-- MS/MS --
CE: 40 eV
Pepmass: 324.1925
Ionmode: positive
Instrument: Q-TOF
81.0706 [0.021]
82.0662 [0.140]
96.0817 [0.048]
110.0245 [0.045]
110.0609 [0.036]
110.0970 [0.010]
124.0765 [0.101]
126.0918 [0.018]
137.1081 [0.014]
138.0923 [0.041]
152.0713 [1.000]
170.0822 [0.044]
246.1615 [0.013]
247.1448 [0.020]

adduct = [M+H]+
precursor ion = C16H26N3O4+
fragments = 152.0713 C8H10NO2+, 124.0765 C7H10NO+, 82.0662 C5H8N+
formula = C16H25N3O4
rdbe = 6
groups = amide; alcohol; piperidine
smiles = CNC(=O)CC1(O)CCCN(C(=O)c2nc(C(C)C)oc2C)C1
